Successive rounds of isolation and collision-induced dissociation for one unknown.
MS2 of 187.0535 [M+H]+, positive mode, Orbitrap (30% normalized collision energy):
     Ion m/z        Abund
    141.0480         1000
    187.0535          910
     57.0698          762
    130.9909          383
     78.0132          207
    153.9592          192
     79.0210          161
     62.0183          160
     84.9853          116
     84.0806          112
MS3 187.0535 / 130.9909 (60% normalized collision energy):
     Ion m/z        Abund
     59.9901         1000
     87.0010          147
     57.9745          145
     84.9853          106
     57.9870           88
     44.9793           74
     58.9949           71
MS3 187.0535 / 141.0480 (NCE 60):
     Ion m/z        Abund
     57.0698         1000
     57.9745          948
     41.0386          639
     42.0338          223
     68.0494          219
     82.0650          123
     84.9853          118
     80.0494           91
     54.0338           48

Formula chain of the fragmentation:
C7H11N2O2S+, minus C4H8 gives C3H3N2O2S+
C7H11N2O2S+, minus CH2O2 gives C6H9N2S+
Formula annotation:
C7H10N2O2S
Structure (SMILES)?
CC(C)(C)c1nnc(C(=O)O)s1
Structure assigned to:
5-tert-Butyl-1,3,4-thiadiazole-2-carboxylic acid
